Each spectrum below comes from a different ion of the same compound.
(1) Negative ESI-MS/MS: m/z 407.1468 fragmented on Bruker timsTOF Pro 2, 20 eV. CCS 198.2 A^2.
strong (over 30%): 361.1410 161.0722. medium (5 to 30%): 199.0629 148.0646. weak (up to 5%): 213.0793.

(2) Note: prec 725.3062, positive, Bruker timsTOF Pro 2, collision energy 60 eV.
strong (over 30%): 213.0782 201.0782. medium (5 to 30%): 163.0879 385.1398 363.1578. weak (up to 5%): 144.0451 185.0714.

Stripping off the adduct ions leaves 362.1486 from 407.1468 as [M+HCOO]-, 362.1495 from 725.3062 as [2M+H]+.
1. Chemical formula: C19H18N6O2
2. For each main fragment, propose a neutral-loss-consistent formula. from the [M+HCOO]- precursor, 361.1410 C19H17N6O2-; 199.0629 C10H7N4O-; 161.0722 C9H9N2O-
3. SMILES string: c1ccc2c(c1)c(=O)n(C)c1nnc(CNc3ccc(NC(C)=O)cc3)n21
